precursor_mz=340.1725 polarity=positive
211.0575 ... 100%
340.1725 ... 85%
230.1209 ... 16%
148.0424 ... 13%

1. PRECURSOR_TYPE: [M+H]+
2. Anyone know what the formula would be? C21H25NOS
3. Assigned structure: CN1CCCC(OC2c3ccccc3CSc3ccccc32)CC1
4. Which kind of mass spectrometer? Orbitrap ID-X
5. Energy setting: NCE 20%
